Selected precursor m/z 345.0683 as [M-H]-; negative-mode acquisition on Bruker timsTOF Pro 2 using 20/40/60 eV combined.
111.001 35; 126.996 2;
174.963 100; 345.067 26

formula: C14H19ClN2O4S
fragments: 174.963 C6H4ClO2S-; 111.001 C6H4Cl-
smiles: C=CCC(C)NC(=O)C(CO)NS(=O)(=O)c1ccc(Cl)cc1
name: 2-(4-chlorobenzenesulfonamido)-3-hydroxy-N-(pent-4-en-2-yl)propanamide
